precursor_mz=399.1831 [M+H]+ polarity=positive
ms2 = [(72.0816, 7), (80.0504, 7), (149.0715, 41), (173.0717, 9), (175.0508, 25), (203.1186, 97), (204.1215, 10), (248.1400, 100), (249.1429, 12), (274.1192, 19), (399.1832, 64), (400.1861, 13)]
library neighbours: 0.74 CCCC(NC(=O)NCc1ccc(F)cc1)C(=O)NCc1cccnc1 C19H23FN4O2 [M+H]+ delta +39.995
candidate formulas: C21H23FN4O3 (+1.0 ppm), C19H28FN2O4P (-3.1 ppm), C29H22N2 (-6.2 ppm), C11H24ClF5N8 (+6.4 ppm), C15H30N2O8S (+8.9 ppm); 103 CHNOPSFCl formulas within 10 ppm
formula: C21H23FN4O3
groups: amide, urea, benzene ring, aryl fluoride
smiles: CCCC(NC(=O)NCc1ccc(F)cc1)C(=O)Nc1ccc2nc(C)oc2c1
instrument: Bruker timsTOF Pro 2
collision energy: stepped 20/40/60 eV
ccs: 196.7
